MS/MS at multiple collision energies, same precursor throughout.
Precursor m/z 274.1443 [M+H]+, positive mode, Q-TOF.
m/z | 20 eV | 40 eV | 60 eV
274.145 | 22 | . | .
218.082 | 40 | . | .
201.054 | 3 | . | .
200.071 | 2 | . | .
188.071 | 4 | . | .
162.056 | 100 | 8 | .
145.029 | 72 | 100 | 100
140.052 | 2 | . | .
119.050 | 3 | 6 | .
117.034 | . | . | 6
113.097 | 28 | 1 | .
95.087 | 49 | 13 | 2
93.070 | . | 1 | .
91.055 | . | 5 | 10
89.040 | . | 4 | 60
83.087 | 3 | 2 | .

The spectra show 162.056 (C9H8NO2+) as the strongest signal at low energy, with 145.029 (C9H5O2+) taking its place at high energy.
Annotated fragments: 218.082 C12H12NO3+, 162.056 C9H8NO2+, 145.029 C9H5O2+, 113.097 C7H13O+, 95.087 C7H11+, 91.055 C7H7+, 89.040 C7H5+. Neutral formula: C16H19NO3. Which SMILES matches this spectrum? CC1(C)CC(NC(=O)c2coc3ccccc23)CCO1.
